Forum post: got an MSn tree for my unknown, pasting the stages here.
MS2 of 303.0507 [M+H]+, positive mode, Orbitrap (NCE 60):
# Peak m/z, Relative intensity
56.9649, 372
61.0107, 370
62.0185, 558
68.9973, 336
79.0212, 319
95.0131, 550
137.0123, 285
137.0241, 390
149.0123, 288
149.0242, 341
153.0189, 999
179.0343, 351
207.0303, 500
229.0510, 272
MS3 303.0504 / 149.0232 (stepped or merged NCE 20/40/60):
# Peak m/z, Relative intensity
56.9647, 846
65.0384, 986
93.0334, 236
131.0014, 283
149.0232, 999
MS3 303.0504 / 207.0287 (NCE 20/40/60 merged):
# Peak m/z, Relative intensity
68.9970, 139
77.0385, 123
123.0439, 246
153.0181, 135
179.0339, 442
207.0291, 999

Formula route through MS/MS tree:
C15H11O7+, minus C7H6O4 gives C8H5O3+
formula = C15H10O7
class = Phenylpropanoids and polyketides / Flavonoids
name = Viscidulin I
smiles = O=c1c(O)c(-c2c(O)cccc2O)oc2cc(O)cc(O)c12
